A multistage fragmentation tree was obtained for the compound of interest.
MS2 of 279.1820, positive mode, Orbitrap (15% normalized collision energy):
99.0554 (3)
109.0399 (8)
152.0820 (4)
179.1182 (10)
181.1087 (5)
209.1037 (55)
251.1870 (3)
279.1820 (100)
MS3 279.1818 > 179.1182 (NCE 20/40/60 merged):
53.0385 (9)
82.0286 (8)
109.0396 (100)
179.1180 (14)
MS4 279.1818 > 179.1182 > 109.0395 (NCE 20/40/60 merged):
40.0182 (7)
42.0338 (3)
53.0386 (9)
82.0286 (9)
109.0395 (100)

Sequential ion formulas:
C14H23N4O2+ -(C4H8N2O)-> C10H15N2O+ -(C5H10)-> C5H5N2O+
Question: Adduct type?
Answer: [M+H]+
Question: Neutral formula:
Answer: C14H22N4O2
Question: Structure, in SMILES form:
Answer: n1cc(C(=O)N2CCNC(=O)C2)c(C)n1C(CC)CC
